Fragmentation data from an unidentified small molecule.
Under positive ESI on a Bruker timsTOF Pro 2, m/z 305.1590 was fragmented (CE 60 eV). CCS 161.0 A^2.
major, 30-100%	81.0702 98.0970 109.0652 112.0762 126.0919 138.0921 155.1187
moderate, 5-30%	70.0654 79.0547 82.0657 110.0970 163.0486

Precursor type [M+H]+; M(neutral) = 305.1590 - 1.0073 = 304.1517 Da.
Accurate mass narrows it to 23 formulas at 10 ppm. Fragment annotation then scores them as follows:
C13H19F3N4O +2.1 ppm, 100%
C11H16N10O +2.9 ppm, 100%
C15H20N4O3 -6.0 ppm, 95%
C10H20N6O5 +7.3 ppm, 100%
Coverage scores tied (C13H19F3N4O, C11H16N10O); formula set to C13H19F3N4O (+2.1 ppm, RDBE 5).
Proposed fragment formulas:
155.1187 C8H15N2O+, loss of C5H5F3N2
112.0762 C6H10NO+, loss of C7H10F3N3
109.0652 C7H9O+, loss of C6H11F3N4
98.0970 C6H12N+, loss of C7H8F3N3O
81.0702 C6H9+, loss of C7H11F3N4O
Structure: CC1CCC(C(N)=O)CN1Cc1nccn1CC(F)(F)F (C13H19F3N4O).
